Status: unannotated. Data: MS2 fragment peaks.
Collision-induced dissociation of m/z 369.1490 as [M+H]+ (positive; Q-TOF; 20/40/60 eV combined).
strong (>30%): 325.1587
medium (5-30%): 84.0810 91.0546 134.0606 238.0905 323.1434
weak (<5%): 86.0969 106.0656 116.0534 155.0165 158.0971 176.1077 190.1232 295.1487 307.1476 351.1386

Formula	C17H24N2O5S
Groups	carboxylic acid; amide; sulfonamide; benzene ring; piperidine
Smiles	CC(C)(C(=O)O)C(=O)NCc1cccc(S(=O)(=O)N2CCCCC2)c1
